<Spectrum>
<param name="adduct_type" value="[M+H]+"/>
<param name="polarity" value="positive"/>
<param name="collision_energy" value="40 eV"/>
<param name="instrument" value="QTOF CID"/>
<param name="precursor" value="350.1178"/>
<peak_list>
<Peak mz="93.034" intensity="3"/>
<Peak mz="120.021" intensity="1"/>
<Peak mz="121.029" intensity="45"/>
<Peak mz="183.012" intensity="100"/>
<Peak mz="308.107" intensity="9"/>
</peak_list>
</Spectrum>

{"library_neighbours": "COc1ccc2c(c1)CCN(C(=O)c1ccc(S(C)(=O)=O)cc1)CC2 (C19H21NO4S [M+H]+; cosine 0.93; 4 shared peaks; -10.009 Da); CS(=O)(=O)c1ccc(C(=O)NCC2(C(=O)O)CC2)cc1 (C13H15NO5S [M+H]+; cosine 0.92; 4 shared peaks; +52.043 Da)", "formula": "C16H19N3O4S", "precursor_ion": "C16H20N3O4S+", "smiles": "C1CCC(c2noc(C)n2)CN1C(=O)c1ccc(S(C)(=O)=O)cc1", "name": "1-(4-methanesulfonylbenzoyl)-3-(5-methyl-1,2,4-oxadiazol-3-yl)piperidine"}
